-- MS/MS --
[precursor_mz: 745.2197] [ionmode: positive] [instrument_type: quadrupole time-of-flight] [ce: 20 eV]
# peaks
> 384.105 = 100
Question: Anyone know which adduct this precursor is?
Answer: [2M+Na]+
Question: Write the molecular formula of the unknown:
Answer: C17H14F3N5O
Question: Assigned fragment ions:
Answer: 384.105 C17H14F3N5NaO+
